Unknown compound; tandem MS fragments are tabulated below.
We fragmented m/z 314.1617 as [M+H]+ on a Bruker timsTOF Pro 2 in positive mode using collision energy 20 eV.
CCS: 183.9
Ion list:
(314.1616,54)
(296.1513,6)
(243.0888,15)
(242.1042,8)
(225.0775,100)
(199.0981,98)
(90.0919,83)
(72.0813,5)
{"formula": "C16H19N5O2", "smiles": "CCC(CO)NC(=O)Nc1cc(C)n(-c2cccc(C#N)c2)n1", "name": "1-[1-(3-cyanophenyl)-5-methyl-1H-pyrazol-3-yl]-3-[(2S)-1-hydroxybutan-2-yl]urea"}
